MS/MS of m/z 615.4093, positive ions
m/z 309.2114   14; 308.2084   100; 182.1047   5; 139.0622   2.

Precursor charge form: [2M+H]+. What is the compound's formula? C15H25N5O2. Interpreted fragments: 308.2084 C15H26N5O2+; 182.1047 C7H12N5O+. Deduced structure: CCCCC(CC)C(=O)N(C)Cc1nnc2n1CCNC2=O. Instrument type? Bruker timsTOF Pro 2. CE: stepped 20/40/60 eV. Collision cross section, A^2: 252.7.
